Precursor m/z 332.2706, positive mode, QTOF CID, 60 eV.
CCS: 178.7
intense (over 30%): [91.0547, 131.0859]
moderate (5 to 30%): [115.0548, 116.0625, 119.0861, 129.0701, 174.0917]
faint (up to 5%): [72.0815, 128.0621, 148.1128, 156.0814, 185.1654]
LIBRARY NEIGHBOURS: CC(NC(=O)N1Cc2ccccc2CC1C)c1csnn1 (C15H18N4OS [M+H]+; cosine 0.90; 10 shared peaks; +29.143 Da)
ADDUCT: [M+H]+
CANDIDATE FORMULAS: C20H33N3O (+2.9 ppm), C17H37N3OS (-7.3 ppm), C13H30FN9 (+7.6 ppm); 6 CHNOPSFCl formulas within 10 ppm
FORMULA: C20H33N3O
DIAGNOSTIC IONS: 91.0547 = benzyl/tropylium
GROUPS: tertiary amine, urea, benzene ring
SMILES: CN(C)CCC(NC(=O)N1CCc2ccccc2CC1)C(C)(C)C
